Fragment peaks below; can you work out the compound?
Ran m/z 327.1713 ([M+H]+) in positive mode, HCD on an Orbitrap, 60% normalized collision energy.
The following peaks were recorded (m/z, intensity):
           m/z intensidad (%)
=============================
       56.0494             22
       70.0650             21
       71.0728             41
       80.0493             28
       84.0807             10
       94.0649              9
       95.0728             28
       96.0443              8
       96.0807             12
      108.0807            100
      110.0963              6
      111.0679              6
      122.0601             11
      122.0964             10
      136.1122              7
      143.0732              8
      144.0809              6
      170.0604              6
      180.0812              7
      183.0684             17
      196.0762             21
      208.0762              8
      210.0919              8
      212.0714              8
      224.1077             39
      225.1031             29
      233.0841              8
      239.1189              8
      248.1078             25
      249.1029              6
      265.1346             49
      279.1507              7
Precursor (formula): C19H23N2O3+. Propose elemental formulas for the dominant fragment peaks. 265.1346 C17H17N2O+; 248.1078 C17H14NO+; 224.1077 C15H14NO+; 108.0807 C7H10N+; 95.0728 C6H9N+; 80.0493 C5H6N+; 71.0728 C4H9N+; 56.0494 C3H6N+. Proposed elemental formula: C19H22N2O3. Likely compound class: Organoheterocyclic compounds > Indoles and derivatives. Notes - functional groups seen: lactam, benzene ring. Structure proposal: O=C1N(OC)c2ccccc2C12CC1N=C(CC)C3CC2OCC13. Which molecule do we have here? Humantenmine. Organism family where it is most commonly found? Gelsemiaceae.
